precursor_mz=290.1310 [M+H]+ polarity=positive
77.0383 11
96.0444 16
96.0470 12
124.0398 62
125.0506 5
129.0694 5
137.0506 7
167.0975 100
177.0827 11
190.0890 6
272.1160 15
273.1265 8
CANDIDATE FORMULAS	C8H16FN9S (+1.3 ppm), C15H16FN3O2 (+3.7 ppm), C15H19N3OS (-4.0 ppm), C10H19N5O3S (+9.9 ppm); 26 CHNOPSFCl formulas within 10 ppm
FORMULA	C15H16FN3O2
PRECURSOR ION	C15H17FN3O2+
GROUPS	amide; aniline nitrogen; benzene ring; aryl fluoride
SMILES	Cc1cc(CC(=O)Nc2c(F)cccc2NC2CC2)no1
NAME	N-[2-(cyclopropylamino)-6-fluorophenyl]-2-(5-methyl-1,2-oxazol-3-yl)acetamide
INSTRUMENT	Bruker timsTOF Pro 2
COLLISION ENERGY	20/40/60 eV combined
CCS	162.8
